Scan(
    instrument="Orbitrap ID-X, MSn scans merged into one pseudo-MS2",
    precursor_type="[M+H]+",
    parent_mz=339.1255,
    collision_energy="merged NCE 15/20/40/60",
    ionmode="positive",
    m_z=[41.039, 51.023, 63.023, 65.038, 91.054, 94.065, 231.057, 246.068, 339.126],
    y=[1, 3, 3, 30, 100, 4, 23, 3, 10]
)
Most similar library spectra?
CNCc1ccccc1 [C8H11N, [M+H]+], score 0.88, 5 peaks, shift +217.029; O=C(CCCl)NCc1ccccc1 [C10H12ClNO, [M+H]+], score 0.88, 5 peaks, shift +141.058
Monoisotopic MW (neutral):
338.1186
Possible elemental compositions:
C11H15FN10S (-1.1 ppm), C20H19ClN2O (-1.1 ppm), C13H18F4N4S (-1.8 ppm), C17H20ClFN2O2 (-4.5 ppm); 35 CHNOPSFCl formulas within 5 ppm
What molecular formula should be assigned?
C20H19ClN2O
What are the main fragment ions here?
231.057 C14H12ClO+; 94.065 C6H8N+; 91.054 C7H7+; 63.023 C5H3+
Which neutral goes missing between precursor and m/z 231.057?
C6H8N2
Give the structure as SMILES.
C(NCc1cccnc1)c1ccc(OCc2ccccc2)c(Cl)c1
